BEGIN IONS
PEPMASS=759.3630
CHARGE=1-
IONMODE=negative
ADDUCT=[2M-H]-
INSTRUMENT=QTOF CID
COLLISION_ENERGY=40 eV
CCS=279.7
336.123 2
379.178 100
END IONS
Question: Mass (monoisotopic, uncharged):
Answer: 380.1848
Question: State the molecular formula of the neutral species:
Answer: C21H24N4O3
Question: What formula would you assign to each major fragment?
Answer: 379.178 C21H23N4O3-
